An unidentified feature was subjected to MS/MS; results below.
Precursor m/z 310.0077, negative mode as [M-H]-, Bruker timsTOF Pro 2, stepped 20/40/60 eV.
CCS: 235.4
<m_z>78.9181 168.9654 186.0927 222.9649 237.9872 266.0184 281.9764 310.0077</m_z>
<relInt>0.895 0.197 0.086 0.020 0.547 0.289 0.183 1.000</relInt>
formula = C13H14BrNO3
smiles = Cc1cc(Br)ccc1C(=O)NC1(C(=O)O)CCC1
name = 1-(4-bromo-2-methylbenzamido)cyclobutane-1-carboxylic acid
